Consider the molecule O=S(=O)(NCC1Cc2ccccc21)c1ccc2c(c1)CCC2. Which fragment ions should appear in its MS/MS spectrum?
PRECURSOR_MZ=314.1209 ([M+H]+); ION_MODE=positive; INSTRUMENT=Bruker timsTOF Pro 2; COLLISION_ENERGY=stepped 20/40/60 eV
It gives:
strong (>30%): 117.071 [C9H9+] 115.055 [C9H7+]
medium (5-30%): 91.055 [C7H7+] 181.033 [C9H9O2S+]
weak (<5%): 210.059 [C10H12NO2S+]
Collision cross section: 172.6
